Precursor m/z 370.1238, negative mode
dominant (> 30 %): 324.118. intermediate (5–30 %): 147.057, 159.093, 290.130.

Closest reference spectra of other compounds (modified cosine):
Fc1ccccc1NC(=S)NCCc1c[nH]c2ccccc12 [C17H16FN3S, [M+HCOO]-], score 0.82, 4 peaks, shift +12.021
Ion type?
[M+HCOO]-
Formulas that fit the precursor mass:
C15H20FN3O2S (-1.3 ppm), C13H14F3N7 (-2.1 ppm), C18H19N3OS (+2.2 ppm), C23H16FN (-3.3 ppm), C12H21F2N3O3S (-4.8 ppm); 22 CHNOPSFCl formulas within 5 ppm
Predicted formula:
C18H19N3OS
Top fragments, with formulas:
324.118 C18H18N3OS-, 159.093 C10H11N2-
Functional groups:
methoxy, aniline nitrogen, benzene ring, indole
Best-matching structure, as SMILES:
c1cccc2c(CCNC(=S)Nc3ccc(OC)cc3)c[nH]c12
Instrument:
Orbitrap ID-X
Which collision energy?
15% (normalized)
